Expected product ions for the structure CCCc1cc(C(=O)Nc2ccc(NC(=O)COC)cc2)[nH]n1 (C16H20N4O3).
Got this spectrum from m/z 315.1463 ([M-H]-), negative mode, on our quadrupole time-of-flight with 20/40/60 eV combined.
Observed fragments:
- high (> 30 %): 205.062; 315.147
- mid (5–30 %): 109.077; 133.041; 179.083; 203.081; 272.141
- low (≤ 5 %): 81.045
